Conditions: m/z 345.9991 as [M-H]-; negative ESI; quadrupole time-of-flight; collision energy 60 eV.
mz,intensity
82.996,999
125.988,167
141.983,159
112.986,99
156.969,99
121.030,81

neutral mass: 347.0053
precursor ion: C13H13ClNO4S2-
fragments: 121.030 C7H5O2-, 82.996 C4H3S-
formula: C13H14ClNO4S2
rdbe: 7
groups: methoxy, sulfonamide, benzene ring, thiophene, aryl chloride
smiles: COc1cc(S(=O)(=O)NCc2cccs2)c(OC)cc1Cl
name: 4-chloro-2,5-dimethoxy-N-[(thiophen-2-yl)methyl]benzene-1-sulfonamide
